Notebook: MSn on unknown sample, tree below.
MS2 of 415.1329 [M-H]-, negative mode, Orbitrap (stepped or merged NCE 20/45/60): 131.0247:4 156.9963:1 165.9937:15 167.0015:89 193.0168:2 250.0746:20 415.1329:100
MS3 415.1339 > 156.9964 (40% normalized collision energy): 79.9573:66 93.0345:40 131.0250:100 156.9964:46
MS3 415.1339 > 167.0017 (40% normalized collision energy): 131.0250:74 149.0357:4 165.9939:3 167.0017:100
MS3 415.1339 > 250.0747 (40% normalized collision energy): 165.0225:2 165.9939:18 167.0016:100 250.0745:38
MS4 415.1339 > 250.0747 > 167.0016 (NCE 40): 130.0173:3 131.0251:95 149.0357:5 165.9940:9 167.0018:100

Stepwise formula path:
C21H21ClFN4O2- -(C14H17FN2O)-> C7H4ClN2O-
C21H21ClFN4O2- -(C9H8FNO)-> C12H13ClN3O- -(C5H9N)-> C7H4ClN2O-
- Based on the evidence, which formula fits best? C21H22ClFN4O2
- Compound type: Benzoic acids and derivatives
- Write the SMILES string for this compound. O=C(NCCN1CCC(n2c(=O)[nH]c3cc(Cl)ccc32)CC1)c1ccc(F)cc1
- So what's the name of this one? Halopemide
